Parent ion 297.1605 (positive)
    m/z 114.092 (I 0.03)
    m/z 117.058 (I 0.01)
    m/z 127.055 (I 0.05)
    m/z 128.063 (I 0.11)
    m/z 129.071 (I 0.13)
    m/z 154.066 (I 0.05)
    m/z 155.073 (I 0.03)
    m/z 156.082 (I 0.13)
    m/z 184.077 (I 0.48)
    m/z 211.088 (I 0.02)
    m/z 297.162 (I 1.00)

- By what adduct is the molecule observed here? [M+H]+
- Composition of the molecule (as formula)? C18H20N2O2
- Major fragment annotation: 184.077 C12H10NO+, 156.082 C11H10N+, 155.073 C11H9N+, 154.066 C11H8N+
- Structure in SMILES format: CC1(O)CCN(C(=O)c2cncc(-c3ccccc3)c2)CC1
- Instrument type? Bruker timsTOF Pro 2
- Energy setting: 20/40/60 eV combined
- Collision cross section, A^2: 179.9
